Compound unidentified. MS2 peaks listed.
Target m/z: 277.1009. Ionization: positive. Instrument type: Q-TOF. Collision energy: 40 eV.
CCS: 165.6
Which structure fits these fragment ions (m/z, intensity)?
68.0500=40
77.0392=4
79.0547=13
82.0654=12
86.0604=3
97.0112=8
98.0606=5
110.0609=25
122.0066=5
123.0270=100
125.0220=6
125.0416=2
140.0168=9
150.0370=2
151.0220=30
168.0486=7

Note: [M+H]+ assumed; M = 277.1009 - 1.0073 = 276.0936 Da.
35 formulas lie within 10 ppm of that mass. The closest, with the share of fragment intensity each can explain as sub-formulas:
C7H16N8S2 -1.1 ppm, 67%
C14H16N2O2S +1.4 ppm, 96%
C11H17FN2O3S -2.8 ppm, 96%
C9H17ClN6S +4.5 ppm, 81%
C7H13FN8OS +6.9 ppm, 97%
Coverage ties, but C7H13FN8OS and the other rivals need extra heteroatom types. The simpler C14H16N2O2S is right (+1.4 ppm; RDBE 8).
Fragment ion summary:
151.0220 C8H7OS+, loss of C6H10N2O
140.0168 C6H6NOS+, loss of C8H11NO
123.0270 C7H7S+, loss of C7H10N2O2
110.0609 C6H8NO+, loss of C8H9NOS
97.0112 C5H5S+, loss of C9H12N2O2
82.0654 C5H8N+, loss of C9H9NO2S
68.0500 C4H6N+, loss of C10H11NO2S
Explained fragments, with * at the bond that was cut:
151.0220 *C(=O)c1sccc1C1CC1
140.0168 *CNC(=O)c1sccc1*
123.0270 *c1sccc1C1CC1
110.0609 *Cc1c(C)noc1C
Assigned: 3-cyclopropyl-N-[(3,5-dimethyl-1,2-oxazol-4-yl)methyl]thiophene-2-carboxamide / C14H16N2O2S / Cc1noc(C)c1CNC(=O)c1sccc1C1CC1
